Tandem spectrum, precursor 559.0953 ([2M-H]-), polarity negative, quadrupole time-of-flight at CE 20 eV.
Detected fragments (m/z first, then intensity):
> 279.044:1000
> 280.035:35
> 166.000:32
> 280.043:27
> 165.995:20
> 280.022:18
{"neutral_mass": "280.0518", "formula": "C12H12N2O4S", "rdbe": "8", "smiles": "N#Cc1cccc(S(=O)(=O)N2CCCC2C(=O)O)c1"}
